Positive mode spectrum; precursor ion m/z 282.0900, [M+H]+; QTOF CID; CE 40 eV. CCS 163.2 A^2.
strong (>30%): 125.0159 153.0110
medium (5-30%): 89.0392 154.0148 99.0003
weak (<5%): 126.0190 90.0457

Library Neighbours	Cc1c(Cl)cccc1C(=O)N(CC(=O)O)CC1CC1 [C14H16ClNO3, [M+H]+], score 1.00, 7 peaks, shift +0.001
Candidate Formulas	C14H16ClNO3 (+3.0 ppm), C10H20NO4PS (-8.3 ppm), C7H13ClFN7O2 (+8.5 ppm), C11H20ClNO3S (-9.0 ppm), C8H14F2N5O2P (-9.2 ppm); 34 CHNOPSFCl formulas within 10 ppm
Formula	C14H16ClNO3
Precursor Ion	C14H17ClNO3+
Fragments	153.0110 C8H6ClO+; 125.0159 C7H6Cl+; 89.0392 C7H5+
Smiles	Cc1c(Cl)cccc1C(=O)NC(CC1CC1)C(=O)O
